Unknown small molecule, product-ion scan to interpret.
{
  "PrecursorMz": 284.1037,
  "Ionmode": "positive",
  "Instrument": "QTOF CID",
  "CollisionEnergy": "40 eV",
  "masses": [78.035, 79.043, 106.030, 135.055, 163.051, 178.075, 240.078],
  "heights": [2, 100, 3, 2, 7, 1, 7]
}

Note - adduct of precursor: [M+H]+. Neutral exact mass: 283.0957. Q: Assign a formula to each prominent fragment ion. 240.078 C13H10N3O2+, 163.051 C8H7N2O2+, 79.043 C5H5N+. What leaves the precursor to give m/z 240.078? C2H4O. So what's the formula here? C15H13N3O3. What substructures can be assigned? methoxy, benzene ring, pyridine. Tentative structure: COc1ccc(-c2noc(-c3ccncc3)n2)cc1OC.
